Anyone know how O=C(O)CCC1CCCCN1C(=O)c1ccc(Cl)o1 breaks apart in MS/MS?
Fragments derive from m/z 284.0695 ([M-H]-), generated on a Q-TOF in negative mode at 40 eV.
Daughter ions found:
156.1026=100 C8H14NO2-
204.1022=68 C12H14NO2-
176.0730=26
176.1064=15 C11H14NO-
138.0932=15 C8H12NO-
100.9793=13 C4H2ClO-
202.0859=8 C12H12NO2-
